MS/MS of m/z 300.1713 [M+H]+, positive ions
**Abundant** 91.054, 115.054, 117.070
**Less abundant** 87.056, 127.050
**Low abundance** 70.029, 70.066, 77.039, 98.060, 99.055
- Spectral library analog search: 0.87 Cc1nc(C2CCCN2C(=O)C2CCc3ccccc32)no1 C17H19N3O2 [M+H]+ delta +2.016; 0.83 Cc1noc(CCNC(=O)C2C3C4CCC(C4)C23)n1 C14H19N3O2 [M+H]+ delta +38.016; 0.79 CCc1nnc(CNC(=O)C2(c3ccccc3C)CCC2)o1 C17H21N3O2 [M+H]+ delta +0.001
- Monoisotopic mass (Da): 299.1634
- Formula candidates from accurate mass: C17H21N3O2 (+2.2 ppm), C9H26ClN7S (-6.2 ppm), C10H26FN5S2 (+8.9 ppm); 22 CHNOPSFCl formulas within 10 ppm
- What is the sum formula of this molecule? C17H21N3O2
- Identify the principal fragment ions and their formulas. 127.050 C5H7N2O2+; 117.070 C9H9+; 115.054 C9H7+; 91.054 C7H7+; 87.056 C3H7N2O+
- For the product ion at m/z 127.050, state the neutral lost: C12H15N
- How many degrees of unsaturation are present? 9
- Tentative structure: O=C(CN(C1CC1)C1CCc2ccccc21)N1CCNC1=O
- Molecule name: 1-{2-[cyclopropyl(2,3-dihydro-1H-inden-1-yl)amino]acetyl}imidazolidin-2-one
- Instrument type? Bruker timsTOF Pro 2
- Collision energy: 60 eV
- Collision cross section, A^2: 165.8
